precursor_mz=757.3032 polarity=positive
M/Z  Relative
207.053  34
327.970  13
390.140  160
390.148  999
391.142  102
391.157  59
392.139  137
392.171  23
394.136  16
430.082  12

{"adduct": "[2M+Na]+", "formula": "C17H25N3O4S", "precursor_ion": "C34H50N6NaO8S2+", "smiles": "CCS(=O)(=O)NCCNC(=O)C1CC(=O)N(c2cccc(C)c2C)C1", "instrument": "Bruker timsTOF Pro 2", "collision_energy": "60 eV", "ccs": "253.2"}
